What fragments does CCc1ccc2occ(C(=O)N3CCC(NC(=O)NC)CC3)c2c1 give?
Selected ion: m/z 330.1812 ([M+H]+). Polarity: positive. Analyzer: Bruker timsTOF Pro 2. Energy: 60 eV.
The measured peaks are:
91.055|16 C7H7+,
102.047|10 C8H6+,
115.055|34 C9H7+,
117.071|11 C9H9+,
130.042|36,
158.037|10,
173.060|100 C11H9O2+
